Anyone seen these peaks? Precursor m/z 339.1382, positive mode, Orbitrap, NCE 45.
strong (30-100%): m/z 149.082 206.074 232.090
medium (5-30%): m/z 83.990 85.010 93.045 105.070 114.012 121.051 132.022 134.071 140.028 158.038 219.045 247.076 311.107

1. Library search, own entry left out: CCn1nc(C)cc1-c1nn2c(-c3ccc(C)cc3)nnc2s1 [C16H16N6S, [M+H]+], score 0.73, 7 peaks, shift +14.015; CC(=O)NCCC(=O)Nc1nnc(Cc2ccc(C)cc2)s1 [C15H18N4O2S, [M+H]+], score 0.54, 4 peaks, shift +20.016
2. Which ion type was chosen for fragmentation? [M+H]+
3. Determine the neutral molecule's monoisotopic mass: 338.1314
4. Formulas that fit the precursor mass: C15H20FN4O2P (+0.4 ppm), C24H18O2 (+0.7 ppm), C17H18N6S (-1.3 ppm), C19H21F3S (-2.0 ppm), C13H20F6O3 (-2.2 ppm); 32 CHNOPSFCl formulas within 5 ppm
5. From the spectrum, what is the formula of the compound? C17H18N6S
6. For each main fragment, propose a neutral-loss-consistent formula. 311.107 C15H15N6S+, 247.076 C10H11N6S+, 219.045 C8H7N6S+, 105.070 C8H9+, 93.045 C5H5N2+
7. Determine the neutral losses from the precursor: C2H4 (ethylene) to 311.107
8. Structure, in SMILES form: CCn1nc(C)cc1-c1nn2c(Cc3ccccc3C)nnc2s1
